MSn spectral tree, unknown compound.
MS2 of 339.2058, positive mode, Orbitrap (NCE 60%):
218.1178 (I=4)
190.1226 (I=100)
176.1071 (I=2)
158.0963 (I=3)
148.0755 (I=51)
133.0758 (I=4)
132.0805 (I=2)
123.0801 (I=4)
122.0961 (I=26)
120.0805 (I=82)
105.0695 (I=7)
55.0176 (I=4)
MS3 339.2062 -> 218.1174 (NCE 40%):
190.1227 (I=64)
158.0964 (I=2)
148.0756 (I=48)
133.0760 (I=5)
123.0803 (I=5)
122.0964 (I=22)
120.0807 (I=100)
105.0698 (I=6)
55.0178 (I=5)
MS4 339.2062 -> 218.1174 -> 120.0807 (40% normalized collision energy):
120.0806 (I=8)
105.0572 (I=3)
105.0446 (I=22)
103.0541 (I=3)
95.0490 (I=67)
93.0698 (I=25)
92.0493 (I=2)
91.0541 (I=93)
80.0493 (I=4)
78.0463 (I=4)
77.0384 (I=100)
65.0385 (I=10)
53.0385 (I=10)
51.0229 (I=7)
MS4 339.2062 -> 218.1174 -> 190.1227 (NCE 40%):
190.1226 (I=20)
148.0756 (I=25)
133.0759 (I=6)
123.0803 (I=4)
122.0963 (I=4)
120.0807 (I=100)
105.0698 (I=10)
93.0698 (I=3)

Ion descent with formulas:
C21H27N2O2+ -(C8H11N)-> C13H16NO2+ -(C5H6O2)-> C8H10N+
C21H27N2O2+ -(C8H11N)-> C13H16NO2+ -(CO)-> C12H16NO+
Adduct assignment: [M+H]+
What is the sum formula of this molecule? C21H26N2O2
Identify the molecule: N,N'-bis(3,4-dimethylphenyl)pentanediamide
Proposed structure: c1(C)cc(NC(=O)CCCC(=O)Nc2ccc(C)c(C)c2)ccc1C
